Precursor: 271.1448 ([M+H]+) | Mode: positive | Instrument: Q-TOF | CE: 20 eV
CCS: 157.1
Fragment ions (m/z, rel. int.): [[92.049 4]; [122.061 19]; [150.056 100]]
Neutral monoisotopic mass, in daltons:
270.1368
Q: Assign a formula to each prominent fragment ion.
150.056 C8H8NO2+; 122.061 C7H8NO+; 92.049 C6H6N+
Q: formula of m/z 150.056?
C8H8NO2+
Which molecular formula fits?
C16H18N2O2
Determine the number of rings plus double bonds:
9
Annotated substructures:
amide; benzene ring; pyridine
Any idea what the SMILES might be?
CCN(C(=O)Cn1cccc(C)c1=O)c1ccccc1
